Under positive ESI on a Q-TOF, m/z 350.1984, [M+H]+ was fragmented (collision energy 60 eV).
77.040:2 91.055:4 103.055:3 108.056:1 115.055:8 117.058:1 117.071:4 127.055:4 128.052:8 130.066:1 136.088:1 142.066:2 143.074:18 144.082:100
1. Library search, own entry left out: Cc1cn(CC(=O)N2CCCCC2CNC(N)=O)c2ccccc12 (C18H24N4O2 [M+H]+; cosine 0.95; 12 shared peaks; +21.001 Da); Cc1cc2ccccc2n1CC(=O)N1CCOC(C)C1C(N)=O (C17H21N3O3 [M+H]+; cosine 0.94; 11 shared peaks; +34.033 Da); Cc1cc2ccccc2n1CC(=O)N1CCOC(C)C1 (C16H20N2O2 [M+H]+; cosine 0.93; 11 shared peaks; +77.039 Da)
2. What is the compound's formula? C20H23N5O
3. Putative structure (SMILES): Cc1cn(CC(=O)N2CCCN(c3cccnn3)CC2)c2ccccc12
